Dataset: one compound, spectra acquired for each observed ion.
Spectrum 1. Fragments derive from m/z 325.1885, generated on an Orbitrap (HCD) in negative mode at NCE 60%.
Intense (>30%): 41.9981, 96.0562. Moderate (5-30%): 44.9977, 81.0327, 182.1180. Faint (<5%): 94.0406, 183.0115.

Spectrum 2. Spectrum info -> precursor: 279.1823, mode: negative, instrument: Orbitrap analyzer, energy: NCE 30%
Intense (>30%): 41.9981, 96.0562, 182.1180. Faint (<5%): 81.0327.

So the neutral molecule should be 280.1903 from 325.1885 as [M+HCOO]-, 280.1896 from 279.1823 as [M-H]-.
Which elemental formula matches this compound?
C14H24N4O2
What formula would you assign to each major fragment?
from the [M-H]- precursor, 182.1180 C10H16NO2-, 96.0562 C4H6N3-, 41.9981 CNO-
Connectivity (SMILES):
Cn1nccc1NC(=O)NC(C)(CO)C1CCCCC1
